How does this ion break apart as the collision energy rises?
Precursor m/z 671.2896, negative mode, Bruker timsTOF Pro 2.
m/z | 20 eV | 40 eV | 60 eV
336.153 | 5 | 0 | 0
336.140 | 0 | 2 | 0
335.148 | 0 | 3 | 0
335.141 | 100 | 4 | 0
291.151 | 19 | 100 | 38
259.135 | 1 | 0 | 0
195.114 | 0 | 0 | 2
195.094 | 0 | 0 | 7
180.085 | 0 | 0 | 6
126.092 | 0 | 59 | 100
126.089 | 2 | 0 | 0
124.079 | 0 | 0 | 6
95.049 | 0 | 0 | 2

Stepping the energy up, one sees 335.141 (C17H20FN2O4-) lose its lead to 126.092 (C7H12NO-).
1. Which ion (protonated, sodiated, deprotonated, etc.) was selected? [2M-H]-
2. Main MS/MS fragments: 335.141 C17H20FN2O4-, 291.151 C16H20FN2O2-, 126.092 C7H12NO-
3. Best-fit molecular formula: C17H21FN2O4
4. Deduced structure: CC(NC(=O)CN1CCCCCC1=O)(C(=O)O)c1ccc(F)cc1
